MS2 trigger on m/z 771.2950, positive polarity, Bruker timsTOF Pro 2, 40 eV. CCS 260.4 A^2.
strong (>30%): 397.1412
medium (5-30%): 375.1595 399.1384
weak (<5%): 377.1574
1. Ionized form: [2M+Na]+
2. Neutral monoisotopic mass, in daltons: 374.1510
3. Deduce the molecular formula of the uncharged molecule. C19H23ClN4O2
4. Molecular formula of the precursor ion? C38H46Cl2N8NaO4+
